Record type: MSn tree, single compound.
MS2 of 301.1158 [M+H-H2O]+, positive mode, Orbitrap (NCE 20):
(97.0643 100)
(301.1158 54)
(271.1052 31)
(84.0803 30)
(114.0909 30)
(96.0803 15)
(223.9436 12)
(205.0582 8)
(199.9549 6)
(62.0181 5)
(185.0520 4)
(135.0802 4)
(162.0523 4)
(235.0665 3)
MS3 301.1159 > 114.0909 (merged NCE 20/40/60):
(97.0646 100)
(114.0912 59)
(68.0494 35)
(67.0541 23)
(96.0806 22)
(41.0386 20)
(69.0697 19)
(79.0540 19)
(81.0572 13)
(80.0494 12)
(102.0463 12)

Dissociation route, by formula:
C14H16F3N2O2+ -(C8H4F3NO)-> C6H12NO+
Predicted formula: C14H17F3N2O3. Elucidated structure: FC(F)(F)c1ccccc1NC(=O)NCC1(O)CCOCC1.
